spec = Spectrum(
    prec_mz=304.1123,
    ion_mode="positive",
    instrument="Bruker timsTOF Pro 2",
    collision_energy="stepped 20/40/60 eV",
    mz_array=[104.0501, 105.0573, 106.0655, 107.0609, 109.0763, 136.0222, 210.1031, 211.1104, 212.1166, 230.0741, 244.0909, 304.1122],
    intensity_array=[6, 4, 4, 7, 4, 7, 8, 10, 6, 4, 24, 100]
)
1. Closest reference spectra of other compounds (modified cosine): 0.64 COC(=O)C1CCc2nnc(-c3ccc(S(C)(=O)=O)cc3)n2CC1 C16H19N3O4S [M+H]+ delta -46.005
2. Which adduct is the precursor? [M+H]+
3. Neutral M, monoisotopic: 303.1041
4. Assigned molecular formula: C15H17N3O2S
5. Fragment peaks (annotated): 244.0909 C13H14N3S+, 136.0222 C7H6NS+, 107.0609 C6H7N2+
6. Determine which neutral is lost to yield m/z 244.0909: C2H4O2
7. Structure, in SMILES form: COCC(=O)Nc1ccc(Sc2nc(C)cc(C)n2)cc1
